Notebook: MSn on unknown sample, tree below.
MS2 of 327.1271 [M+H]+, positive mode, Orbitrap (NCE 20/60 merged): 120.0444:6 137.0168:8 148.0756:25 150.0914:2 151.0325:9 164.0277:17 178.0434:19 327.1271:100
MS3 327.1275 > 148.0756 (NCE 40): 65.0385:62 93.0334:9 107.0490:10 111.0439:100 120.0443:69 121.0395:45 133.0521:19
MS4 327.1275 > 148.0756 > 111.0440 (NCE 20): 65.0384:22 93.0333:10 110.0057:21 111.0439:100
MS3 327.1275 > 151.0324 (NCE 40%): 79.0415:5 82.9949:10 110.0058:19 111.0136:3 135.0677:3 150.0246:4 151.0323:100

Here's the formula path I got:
C17H19N4OS+ -(C8H9N3S)-> C9H10NO+
- Molecular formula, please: C17H18N4OS
- Exam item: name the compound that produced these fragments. 1-(3-methoxyphenyl)-4-{[1,3]thiazolo[4,5-c]pyridin-2-yl}piperazine
- Proposed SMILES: COc1cccc(N2CCN(c3nc4cnccc4s3)CC2)c1
